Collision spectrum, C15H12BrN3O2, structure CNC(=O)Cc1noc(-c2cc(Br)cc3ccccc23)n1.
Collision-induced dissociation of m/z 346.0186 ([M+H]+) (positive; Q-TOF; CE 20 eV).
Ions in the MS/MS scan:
intense (> 30 %):
232.9605, 288.9975, 328.0079, 346.0191
moderate (5–30 %):
245.9921
Ion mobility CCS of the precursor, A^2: 170.2
